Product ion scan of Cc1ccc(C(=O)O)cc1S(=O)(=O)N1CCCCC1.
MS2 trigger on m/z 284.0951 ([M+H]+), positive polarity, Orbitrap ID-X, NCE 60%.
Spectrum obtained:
56.049 <7>, 65.038 <14>, 70.065 <7>, 79.054 <4>, 84.080 <100>, 85.088 <7>, 107.049 <11>
